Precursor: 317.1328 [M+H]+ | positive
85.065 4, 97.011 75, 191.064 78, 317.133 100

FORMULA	C17H20N2O2S
SMILES	O=C(CC1CCCCO1)N(Cc1ccsc1)c1cccnc1
NAME	2-(oxan-2-yl)-N-(pyridin-3-yl)-N-[(thiophen-3-yl)methyl]acetamide
INSTRUMENT	Bruker timsTOF Pro 2
COLLISION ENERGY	20 eV
CCS	179.0
